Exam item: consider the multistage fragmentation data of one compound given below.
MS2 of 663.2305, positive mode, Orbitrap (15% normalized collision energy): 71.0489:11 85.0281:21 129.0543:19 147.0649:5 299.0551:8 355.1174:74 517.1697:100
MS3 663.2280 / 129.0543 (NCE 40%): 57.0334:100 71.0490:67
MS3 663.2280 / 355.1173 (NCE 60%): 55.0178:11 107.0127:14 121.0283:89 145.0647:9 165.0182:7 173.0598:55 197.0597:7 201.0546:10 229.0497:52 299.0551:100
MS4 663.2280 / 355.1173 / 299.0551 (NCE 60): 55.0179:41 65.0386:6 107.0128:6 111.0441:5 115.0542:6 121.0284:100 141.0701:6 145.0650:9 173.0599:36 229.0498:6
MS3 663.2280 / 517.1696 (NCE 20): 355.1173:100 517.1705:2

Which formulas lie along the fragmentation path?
C32H39O15+, minus C26H30O12 gives C6H9O3+
C32H39O15+, minus C12H20O9 gives C20H19O6+, minus C4H8 gives C16H11O6+
C32H39O15+, minus C6H10O4 gives C26H29O11+
1. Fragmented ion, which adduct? [M+H]+
2. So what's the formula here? C32H38O15
3. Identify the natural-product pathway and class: Shikimates and Phenylpropanoids > Flavonoids > Flavonols
4. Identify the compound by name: Epimedoside A
5. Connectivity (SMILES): CC(C)=CCc1c(OC2OC(CO)C(O)C(O)C2O)cc(O)c2c(=O)c(OC3OC(C)C(O)C(O)C3O)c(-c3ccc(O)cc3)oc12
